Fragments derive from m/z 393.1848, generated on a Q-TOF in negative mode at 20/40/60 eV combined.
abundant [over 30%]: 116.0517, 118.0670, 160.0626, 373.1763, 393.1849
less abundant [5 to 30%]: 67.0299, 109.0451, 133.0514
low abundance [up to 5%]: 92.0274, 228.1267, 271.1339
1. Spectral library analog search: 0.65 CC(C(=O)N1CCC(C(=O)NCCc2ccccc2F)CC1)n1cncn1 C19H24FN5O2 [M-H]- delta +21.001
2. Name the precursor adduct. [M-H]-
3. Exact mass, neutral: 394.1917
4. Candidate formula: C21H23FN6O
5. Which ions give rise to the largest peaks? 373.1763 C21H21N6O-; 271.1339 C15H16FN4-; 160.0626 C7H6N5-; 109.0451 C7H6F-; 67.0299 C3H3N2-
6. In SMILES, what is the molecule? O=C(NCCc1ccccc1F)C1CCN(c2cncc(-n3cccn3)n2)CC1
